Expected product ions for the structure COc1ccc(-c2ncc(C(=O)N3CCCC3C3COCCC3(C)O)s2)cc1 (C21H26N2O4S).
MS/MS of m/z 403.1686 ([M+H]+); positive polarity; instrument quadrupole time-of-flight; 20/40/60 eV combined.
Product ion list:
70.0652 = 51 C4H8N+, 114.0553 = 56, 133.0528 = 121 C8H7NO+, 177.0251 = 21 C9H7NOS+, 190.0328 = 830 C10H8NOS+, 192.0403 = 123, 218.0276 = 999 C11H8NO2S+, 220.0254 = 62, 287.0852 = 109 C15H15N2O2S+, 385.1586 = 243 C21H25N2O3S+, 403.1692 = 448 C21H27N2O4S+
CCS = 199.5
